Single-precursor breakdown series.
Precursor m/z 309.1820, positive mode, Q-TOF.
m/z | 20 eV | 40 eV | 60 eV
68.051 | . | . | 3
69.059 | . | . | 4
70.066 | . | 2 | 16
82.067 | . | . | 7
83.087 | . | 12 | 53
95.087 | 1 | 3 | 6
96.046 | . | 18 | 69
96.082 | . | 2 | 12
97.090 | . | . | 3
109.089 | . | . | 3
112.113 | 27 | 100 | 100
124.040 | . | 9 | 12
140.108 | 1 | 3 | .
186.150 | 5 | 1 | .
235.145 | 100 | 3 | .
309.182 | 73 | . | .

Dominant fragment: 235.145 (C13H19N2O2+) at low energy, 112.113 (C7H14N+) at high energy.
ADDUCT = [M+H]+
FRAGMENTS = 235.145 C13H19N2O2+, 124.040 C6H6NO2+, 112.113 C7H14N+, 96.082 C6H10N+, 96.046 C5H6NO+, 83.087 C6H11+, 70.066 C4H8N+
FORMULA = C16H24N2O4
SMILES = CCOC(=O)C1(C(C)C)CCN(C(=O)Cc2cc(C)on2)C1
